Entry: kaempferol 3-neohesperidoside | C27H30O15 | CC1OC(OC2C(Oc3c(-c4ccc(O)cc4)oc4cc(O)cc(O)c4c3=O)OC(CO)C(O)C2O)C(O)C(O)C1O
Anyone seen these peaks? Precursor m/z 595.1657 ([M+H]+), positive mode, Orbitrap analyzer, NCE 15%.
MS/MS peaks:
FAINT (below 5%): 71.0488 [C4H7O+] 147.0648 [C6H11O4+] 449.1083 [C21H21O11+]
MODERATE (5-30%): 85.0280 [C4H5O2+] 129.0542 [C6H9O3+]
INTENSE (above 30% of base peak): 287.0554 [C15H11O6+]
